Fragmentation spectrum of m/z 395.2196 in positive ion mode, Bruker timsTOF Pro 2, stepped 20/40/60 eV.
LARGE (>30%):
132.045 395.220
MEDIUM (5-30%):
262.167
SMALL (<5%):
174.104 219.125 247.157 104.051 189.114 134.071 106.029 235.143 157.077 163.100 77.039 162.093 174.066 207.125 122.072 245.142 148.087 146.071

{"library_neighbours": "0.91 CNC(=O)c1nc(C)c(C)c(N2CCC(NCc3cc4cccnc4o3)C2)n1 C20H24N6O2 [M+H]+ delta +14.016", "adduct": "[M+H]+", "candidate_formulas": "C21H26N6O2 (+1.5 ppm), C17H31F5O4 (-4.9 ppm), C20H30N2O6 (+4.9 ppm), C19H36Cl2N2O2 (-7.8 ppm); 66 CHNOPSFCl formulas within 10 ppm", "formula": "C21H26N6O2", "precursor_ion": "C21H27N6O2+", "fragments": "262.167 C13H20N5O+; 174.104 C10H12N3+; 132.045 C8H6NO+", "rdbe": "12", "smiles": "c1c(CNC2CCN(c3nc(C(=O)N(C)C)nc(C)c3C)C2)oc2ccncc12", "name": "4-[(3R)-3-[({furo[3,2-c]pyridin-2-yl}methyl)amino]pyrrolidin-1-yl]-N,N,5,6-tetramethylpyrimidine-2-carboxamide"}
